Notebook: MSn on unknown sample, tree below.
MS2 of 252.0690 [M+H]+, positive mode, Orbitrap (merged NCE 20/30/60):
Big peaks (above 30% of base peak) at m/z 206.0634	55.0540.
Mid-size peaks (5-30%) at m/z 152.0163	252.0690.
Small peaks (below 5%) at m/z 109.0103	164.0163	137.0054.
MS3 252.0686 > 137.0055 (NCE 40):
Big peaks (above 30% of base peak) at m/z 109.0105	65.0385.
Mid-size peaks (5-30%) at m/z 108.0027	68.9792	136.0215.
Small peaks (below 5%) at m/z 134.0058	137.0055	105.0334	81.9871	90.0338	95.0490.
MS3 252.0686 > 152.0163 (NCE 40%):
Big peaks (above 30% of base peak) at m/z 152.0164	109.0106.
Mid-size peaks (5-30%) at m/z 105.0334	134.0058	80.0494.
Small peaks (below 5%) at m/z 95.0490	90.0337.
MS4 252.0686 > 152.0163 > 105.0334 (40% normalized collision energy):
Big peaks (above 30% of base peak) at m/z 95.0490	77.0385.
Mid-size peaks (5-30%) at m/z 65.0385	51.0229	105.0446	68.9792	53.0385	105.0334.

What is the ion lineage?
C12H14NO3S+ -(C5H8O2)-> C7H6NOS+ -(HNS)-> C7H5O+
Formula: C12H13NO3S
Smiles: CC(C)C(C(=O)O)n1sc2ccccc2c1=O
